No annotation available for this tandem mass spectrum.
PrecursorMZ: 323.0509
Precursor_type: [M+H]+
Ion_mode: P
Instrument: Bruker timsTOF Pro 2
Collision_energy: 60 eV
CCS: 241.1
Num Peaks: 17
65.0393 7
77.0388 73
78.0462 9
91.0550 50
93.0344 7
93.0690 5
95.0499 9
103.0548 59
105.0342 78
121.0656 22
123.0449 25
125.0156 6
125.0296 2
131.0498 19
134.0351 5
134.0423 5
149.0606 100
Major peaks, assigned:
131.0498 C9H7O+; 123.0449 C7H7O2+; 121.0656 C8H9O+; 105.0342 C7H5O+; 103.0548 C8H7+; 95.0499 C6H7O+; 91.0550 C7H7+; 77.0388 C6H5+
The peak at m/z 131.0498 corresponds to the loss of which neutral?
C7H9ClO2S
Fingerprint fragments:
91.0550 = benzyl/tropylium, 77.0388 = phenyl
What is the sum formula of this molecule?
C16H15ClO3S
Index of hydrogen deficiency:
9
Identify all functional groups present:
benzene ring; aryl chloride
Proposed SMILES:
O=S(Cc1ccccc1Cl)Cc1cccc2c1OCCO2
